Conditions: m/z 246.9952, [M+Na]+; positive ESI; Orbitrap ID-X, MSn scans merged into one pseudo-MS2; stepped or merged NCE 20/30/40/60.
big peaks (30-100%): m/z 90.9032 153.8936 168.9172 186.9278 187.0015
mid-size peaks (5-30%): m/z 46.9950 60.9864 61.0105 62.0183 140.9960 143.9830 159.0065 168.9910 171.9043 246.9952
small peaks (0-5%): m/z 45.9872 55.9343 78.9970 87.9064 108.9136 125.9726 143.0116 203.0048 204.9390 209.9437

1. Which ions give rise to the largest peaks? 203.0048 C8H5FN2NaS+
2. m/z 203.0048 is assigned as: C8H5FN2NaS+
3. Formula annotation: C9H5FN2O2S
4. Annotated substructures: carboxylic acid; pyridine; thiazole; aryl fluoride
5. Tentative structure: O=C(O)c1csc(-c2ncccc2F)n1
6. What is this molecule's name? 2-(3-fluoropyridin-2-yl)-1,3-thiazole-4-carboxylic acid
